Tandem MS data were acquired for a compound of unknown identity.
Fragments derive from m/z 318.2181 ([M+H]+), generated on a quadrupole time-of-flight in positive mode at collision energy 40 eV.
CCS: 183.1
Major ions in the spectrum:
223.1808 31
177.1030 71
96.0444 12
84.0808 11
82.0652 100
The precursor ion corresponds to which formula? C18H28N3O2+. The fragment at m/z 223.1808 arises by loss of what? C5H5NO. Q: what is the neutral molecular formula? C18H27N3O2. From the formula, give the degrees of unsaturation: 7. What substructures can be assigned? amide; tertiary amine; pyridine; pyrrolidine. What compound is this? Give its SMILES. O=C(CN1CCC(Oc2cccnc2)C1)NCC1CCCCC1.
